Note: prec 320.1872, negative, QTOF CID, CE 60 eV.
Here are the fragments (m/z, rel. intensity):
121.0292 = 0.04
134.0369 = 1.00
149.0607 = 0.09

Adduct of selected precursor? [M-H]-. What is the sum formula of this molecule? C18H27NO4. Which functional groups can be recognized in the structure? carboxylic acid; methoxy; tertiary amine; benzene ring; piperidine. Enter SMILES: COc1ccc(CCC2CCCCN2CCC(=O)O)cc1OC.
